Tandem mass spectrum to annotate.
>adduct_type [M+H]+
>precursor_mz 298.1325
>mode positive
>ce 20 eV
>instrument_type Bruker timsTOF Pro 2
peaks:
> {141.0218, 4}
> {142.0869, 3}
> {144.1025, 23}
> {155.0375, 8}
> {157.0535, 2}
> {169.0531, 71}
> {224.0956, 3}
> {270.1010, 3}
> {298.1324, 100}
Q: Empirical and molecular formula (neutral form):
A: C14H20ClN3O2
Q: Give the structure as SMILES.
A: CCOC(=O)CN1CCCN(c2ncccc2Cl)CC1
Q: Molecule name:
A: ethyl 2-[4-(3-chloropyridin-2-yl)-1,4-diazepan-1-yl]acetate
